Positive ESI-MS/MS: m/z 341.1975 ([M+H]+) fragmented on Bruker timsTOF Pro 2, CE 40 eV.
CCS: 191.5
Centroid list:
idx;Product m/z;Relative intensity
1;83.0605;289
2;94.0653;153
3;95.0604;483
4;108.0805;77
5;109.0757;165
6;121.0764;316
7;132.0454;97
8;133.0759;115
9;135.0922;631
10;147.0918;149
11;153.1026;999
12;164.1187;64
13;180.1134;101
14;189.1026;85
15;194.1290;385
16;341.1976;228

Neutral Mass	340.1899
Fragments	194.1290 C10H16N3O+; 153.1026 C8H13N2O+; 135.0922 C8H11N2+; 121.0764 C7H9N2+; 95.0604 C5H7N2+
Formula	C19H24N4O2
Smiles	c1(C2CN(CCCOc3ccc(C#N)cc3)CC2CO)cnn(C)c1
